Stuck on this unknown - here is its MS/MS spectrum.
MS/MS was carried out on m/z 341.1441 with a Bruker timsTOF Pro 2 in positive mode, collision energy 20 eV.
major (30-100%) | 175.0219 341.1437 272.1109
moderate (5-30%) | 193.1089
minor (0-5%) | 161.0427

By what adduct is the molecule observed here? [M+H]+. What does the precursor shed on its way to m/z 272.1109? C2H3N3. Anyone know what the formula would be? C18H20N4OS. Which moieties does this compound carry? amide, benzene ring, piperidine, thiophene. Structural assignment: Cc1ccc2sc(C(=O)N3CCCC(Cn4cncn4)C3)cc2c1.
